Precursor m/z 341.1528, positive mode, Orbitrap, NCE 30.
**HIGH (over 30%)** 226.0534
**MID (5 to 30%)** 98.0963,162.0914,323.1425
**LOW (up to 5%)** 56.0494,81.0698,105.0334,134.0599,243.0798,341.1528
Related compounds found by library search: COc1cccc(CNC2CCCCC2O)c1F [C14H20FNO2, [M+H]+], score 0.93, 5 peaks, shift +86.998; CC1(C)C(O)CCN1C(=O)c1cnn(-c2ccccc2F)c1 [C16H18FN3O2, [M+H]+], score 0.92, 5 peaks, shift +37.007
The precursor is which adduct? [M+H]+
What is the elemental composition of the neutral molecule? C16H24N2O4S
Losses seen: H2O (water) to 323.1425
Key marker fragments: 105.0334 = benzoyl
Which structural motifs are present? amide, alcohol, sulfonamide, benzene ring, piperidine
Any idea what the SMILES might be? CC(C)NS(=O)(=O)c1ccc(C(=O)N2CCC(C)C(O)C2)cc1
